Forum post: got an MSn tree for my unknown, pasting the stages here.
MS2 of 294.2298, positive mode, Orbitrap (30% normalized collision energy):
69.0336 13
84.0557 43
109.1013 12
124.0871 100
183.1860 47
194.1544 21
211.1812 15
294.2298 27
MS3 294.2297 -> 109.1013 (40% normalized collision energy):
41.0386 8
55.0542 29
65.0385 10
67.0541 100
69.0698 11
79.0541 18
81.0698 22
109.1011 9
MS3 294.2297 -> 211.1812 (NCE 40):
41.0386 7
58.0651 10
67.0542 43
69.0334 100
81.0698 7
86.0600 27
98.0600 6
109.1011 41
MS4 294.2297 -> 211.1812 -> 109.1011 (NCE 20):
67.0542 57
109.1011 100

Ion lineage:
C15H28N5O+ -(C7H15N5O)-> C8H13+
C15H28N5O+ -(C3H5N3)-> C12H23N2O+ -(C4H10N2O)-> C8H13+
Q: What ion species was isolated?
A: [M+H]+
Q: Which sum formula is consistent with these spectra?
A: C15H27N5O
Q: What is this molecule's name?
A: 2-(3-amino-1H-pyrazol-1-yl)-2-methyl-N-{[(1r,4r)-4-(aminomethyl)cyclohexyl]methyl}propanamide
Q: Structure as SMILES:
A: CC(C)(C(=O)NCC1CCC(CN)CC1)n1ccc(N)n1
